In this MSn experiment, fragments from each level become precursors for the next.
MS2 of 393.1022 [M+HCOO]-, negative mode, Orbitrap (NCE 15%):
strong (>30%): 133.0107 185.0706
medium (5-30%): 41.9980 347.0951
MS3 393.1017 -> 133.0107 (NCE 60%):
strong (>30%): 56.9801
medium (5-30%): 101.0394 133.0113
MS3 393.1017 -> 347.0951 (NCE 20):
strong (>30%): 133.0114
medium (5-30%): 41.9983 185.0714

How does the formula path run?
C20H17N4O3S- -(CH2O2)-> C19H15N4OS-
So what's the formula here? C19H16N4OS. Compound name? EiM08-12314. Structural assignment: O=C(NCCc1c[nH]c2ccccc12)c1snnc1-c1ccccc1.
